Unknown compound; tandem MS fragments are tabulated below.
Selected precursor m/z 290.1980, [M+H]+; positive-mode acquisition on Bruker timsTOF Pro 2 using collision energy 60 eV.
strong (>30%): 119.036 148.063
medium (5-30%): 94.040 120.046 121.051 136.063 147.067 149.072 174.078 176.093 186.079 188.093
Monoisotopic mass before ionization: 289.1903. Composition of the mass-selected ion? C15H24N5O+. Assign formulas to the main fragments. 148.063 C6H6N5+, 121.051 C5H5N4+, 119.036 C5H3N4+. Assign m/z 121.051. C5H5N4+. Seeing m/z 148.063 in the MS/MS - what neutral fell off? C9H18O. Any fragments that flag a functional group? 136.063 = protonated adenine. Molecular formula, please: C15H23N5O. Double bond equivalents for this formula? 7. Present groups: methoxy; piperidine; imidazole; pyrimidine. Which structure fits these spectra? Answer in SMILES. CCn1cnc2c(N3CCC(OC)C(C)(C)C3)ncnc21. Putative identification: 9-ethyl-6-(4-methoxy-3,3-dimethylpiperidin-1-yl)-9H-purine.
